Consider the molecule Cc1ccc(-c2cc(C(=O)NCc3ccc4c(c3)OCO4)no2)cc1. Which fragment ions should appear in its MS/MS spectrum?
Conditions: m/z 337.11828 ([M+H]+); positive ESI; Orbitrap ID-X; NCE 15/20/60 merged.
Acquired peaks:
(77.03823, 2) <C6H5+>
(79.05388, 7) <C6H7+>
(95.04882, 4) <C6H7O+>
(105.03311, 3) <C7H5O+>
(105.04434, 2)
(119.04880, 5) <C8H7O+>
(135.04366, 100) <C8H7O2+>
(144.08041, 14) <C10H10N+>
(204.06542, 3)
(215.08153, 18) <C12H11N2O2+>
